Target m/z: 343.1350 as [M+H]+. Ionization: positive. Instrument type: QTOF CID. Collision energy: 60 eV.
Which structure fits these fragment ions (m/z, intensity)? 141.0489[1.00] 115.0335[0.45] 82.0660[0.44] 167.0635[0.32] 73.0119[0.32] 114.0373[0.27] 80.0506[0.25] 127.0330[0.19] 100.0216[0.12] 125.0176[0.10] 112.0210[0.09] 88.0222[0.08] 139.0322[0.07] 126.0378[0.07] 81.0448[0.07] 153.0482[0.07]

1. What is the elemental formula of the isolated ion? C16H19N6OS+
2. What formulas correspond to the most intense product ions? 167.0635 C8H11N2S+, 141.0489 C6H9N2S+, 115.0335 C4H7N2S+, 82.0660 C5H8N+, 80.0506 C5H6N+
3. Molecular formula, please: C16H18N6OS
4. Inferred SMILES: Cc1csc(N2CCN(Cc3nc(-c4cccnc4)no3)CC2)n1
5. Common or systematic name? 1-(4-methyl-1,3-thiazol-2-yl)-4-{[3-(pyridin-3-yl)-1,2,4-oxadiazol-5-yl]methyl}piperazine
